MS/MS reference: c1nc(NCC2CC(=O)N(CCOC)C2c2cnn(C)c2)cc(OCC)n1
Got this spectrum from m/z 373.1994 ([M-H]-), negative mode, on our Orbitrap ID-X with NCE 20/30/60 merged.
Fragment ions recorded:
{373.1993, 1.00}
{138.0665, 0.46}
{110.0354, 0.35}
{222.1243, 0.25}
{109.0277, 0.20}
{121.0765, 0.16}
{122.0356, 0.08}
